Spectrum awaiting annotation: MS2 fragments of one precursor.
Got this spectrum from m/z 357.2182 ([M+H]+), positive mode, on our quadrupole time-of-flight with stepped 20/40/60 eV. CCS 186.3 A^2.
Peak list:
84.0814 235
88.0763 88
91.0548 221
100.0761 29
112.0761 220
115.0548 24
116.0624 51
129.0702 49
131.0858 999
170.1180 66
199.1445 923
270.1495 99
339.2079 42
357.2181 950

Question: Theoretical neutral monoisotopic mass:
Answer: 356.2100
Question: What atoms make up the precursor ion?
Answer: C21H29N2O3+
Question: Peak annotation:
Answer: 270.1495 C17H20NO2+, 199.1445 C10H19N2O2+, 170.1180 C9H16NO2+, 131.0858 C10H11+, 112.0761 C6H10NO+, 91.0548 C7H7+, 88.0763 C4H10NO+, 84.0814 C5H10N+
Question: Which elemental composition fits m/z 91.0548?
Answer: C7H7+
Question: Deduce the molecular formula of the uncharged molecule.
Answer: C21H28N2O3
Question: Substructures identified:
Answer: amide, benzene ring, piperidine, morpholine
Question: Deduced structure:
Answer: O=C(C1CCCc2ccccc21)N1CCCC(C(=O)N2CCOCC2)C1
